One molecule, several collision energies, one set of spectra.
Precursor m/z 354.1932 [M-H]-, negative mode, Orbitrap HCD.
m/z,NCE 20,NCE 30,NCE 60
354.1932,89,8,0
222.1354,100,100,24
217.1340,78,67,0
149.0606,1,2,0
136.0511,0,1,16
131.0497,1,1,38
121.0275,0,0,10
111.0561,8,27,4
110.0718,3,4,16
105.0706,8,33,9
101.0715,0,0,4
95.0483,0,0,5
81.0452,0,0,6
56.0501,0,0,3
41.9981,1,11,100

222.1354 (C10H16N5O-) rules the low-energy spectrum, and 41.9981 (CNO-) rules the high-energy one.
{"formula": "C19H25N5O2", "smiles": "Cc1ccc(CC(=O)N2CCN(C(=O)Nc3cc(C)nn3C)CC2)cc1"}
